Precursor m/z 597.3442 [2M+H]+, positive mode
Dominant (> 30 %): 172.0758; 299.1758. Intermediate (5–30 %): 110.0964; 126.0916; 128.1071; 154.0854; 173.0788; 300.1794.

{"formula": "C18H22N2O2", "rdbe": "9", "groups": "amide, benzene ring, indole, piperidine", "smiles": "Cc1ccc2[nH]c(C(=O)N3CCCC4OCCC43)cc2c1C", "instrument": "Bruker timsTOF Pro 2", "collision_energy": "40 eV", "ccs": "238.5"}
